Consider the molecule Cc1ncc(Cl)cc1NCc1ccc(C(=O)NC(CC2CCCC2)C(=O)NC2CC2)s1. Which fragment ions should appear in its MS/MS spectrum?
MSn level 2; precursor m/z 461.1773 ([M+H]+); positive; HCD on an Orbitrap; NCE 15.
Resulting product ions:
BIG PEAKS, >30%: [376.124 [C19H23ClN3OS+]; 404.119 [C20H23ClN3O2S+]]
MID-SIZE PEAKS, 5-30%: [319.147 [C17H23N2O2S+]; 461.177 [C23H30ClN4O2S+]]
SMALL PEAKS, <5%: [265.020 [C12H10ClN2OS+]]
